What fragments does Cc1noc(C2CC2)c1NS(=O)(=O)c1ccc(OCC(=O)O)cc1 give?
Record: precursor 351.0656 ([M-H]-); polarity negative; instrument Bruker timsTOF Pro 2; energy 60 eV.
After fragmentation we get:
HIGH (> 30 %) at m/z 93.034,92.026,108.021.
MID (5–30 %) at m/z 155.988.
